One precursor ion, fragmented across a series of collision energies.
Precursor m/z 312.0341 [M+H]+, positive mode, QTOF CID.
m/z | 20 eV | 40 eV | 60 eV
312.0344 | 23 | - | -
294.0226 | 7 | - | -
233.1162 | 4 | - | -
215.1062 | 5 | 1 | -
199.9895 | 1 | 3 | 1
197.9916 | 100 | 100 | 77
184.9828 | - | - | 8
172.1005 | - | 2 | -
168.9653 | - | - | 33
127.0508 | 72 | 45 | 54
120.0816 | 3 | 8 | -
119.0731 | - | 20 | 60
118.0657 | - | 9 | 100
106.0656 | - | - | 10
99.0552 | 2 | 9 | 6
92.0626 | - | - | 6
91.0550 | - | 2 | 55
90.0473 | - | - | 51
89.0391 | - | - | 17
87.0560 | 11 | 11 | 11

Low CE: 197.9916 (C8H9BrN+) most intense. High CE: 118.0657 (C8H8N+) most intense.
fragments	197.9916 C8H9BrN+, 168.9653 C7H6Br+, 127.0508 C5H7N2O2+, 119.0731 C8H9N+, 118.0657 C8H8N+, 106.0656 C7H8N+, 91.0550 C7H7+, 90.0473 C7H6+
formula	C12H14BrN3O2
smiles	Cc1cc(NCC(=O)N2CCNC2=O)ccc1Br
